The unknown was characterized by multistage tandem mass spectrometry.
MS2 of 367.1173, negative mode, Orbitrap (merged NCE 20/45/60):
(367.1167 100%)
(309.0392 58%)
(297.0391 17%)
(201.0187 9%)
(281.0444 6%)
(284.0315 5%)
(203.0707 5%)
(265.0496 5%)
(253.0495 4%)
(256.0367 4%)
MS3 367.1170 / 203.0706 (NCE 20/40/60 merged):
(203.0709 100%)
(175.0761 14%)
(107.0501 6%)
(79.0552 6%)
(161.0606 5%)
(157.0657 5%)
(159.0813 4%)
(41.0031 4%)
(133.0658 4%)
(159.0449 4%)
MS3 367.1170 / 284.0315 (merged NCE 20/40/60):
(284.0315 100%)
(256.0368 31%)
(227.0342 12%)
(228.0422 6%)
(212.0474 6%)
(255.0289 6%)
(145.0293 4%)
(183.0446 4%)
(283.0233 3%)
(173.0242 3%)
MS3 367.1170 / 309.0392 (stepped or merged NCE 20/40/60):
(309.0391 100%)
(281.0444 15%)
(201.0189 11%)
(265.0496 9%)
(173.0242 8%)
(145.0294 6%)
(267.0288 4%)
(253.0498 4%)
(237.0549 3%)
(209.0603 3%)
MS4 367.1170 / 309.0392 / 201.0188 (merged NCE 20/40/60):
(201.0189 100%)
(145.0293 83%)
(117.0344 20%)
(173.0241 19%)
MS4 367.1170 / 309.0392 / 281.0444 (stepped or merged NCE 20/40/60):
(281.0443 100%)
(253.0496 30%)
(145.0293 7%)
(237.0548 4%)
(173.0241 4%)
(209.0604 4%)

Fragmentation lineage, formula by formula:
C21H19O6-, minus C6H11 gives C15H8O6-
C21H19O6-, minus C4H10 gives C17H9O6-, minus C6H4O2 gives C11H5O4-
C21H19O6-, minus C4H10 gives C17H9O6-, minus CO gives C16H9O5-
Adduct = [M-H]-
Formula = C21H20O6
Smiles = c12cc(-c3ccc(O)cc3O)c(=O)oc1cc(O)c(CC=C(C)C)c2OC
Name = Glycycoumarin
Main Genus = Glycyrrhiza
